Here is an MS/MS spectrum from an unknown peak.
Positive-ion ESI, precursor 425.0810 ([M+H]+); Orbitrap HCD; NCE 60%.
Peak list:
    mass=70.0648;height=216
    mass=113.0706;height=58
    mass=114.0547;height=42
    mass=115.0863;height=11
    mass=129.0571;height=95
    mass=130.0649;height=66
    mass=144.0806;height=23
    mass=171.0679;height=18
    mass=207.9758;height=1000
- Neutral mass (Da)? 424.0746
- State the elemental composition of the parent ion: C17H22BrN4O4+
- Give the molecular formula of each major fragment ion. 207.9758 C9H7BrN+; 129.0571 C9H7N+; 70.0648 C4H8N+
- What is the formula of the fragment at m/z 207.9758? C9H7BrN+
- what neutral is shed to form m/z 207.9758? C8H15N3O4
- Elemental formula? C17H21BrN4O4
- Ring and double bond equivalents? 9
- Is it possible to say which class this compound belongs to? Organic acids and derivatives > Carboxylic acids and derivatives > Amino acids, peptides, and analogues
- Functional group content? carboxylic acid; amide; urea; benzene ring; indole; aryl bromide
- 2D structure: NC(=O)NCCCC(NC(=O)CCn1ccc2c(Br)cccc21)C(=O)O
- Title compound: EiM08-12025
